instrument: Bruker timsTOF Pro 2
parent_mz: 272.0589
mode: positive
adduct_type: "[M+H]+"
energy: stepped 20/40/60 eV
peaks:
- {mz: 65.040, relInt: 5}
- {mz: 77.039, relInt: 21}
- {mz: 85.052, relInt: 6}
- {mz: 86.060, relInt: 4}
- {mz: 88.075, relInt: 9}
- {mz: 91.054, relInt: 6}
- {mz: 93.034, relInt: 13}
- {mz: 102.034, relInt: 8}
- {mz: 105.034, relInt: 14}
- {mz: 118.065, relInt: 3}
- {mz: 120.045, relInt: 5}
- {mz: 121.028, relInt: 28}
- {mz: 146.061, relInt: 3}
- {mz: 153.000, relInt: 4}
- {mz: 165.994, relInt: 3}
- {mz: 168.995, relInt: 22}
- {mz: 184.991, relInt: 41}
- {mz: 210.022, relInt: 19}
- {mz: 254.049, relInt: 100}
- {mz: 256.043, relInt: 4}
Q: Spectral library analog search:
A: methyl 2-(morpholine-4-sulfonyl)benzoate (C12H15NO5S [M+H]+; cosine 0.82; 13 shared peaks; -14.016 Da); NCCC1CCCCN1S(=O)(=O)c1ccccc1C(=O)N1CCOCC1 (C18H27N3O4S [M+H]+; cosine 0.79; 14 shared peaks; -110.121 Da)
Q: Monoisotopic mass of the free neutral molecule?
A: 271.0514
Q: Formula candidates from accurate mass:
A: C11H13NO5S (+0.7 ppm), C11H11ClFN3O2 (-2.8 ppm), C10H16Cl2FNO2 (-9.6 ppm), C9H12F3NO3S (+9.7 ppm); 32 CHNOPSFCl formulas within 10 ppm
Q: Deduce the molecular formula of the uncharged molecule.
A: C11H13NO5S
Q: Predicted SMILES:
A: O=C(O)c1ccccc1S(=O)(=O)N1CCOCC1
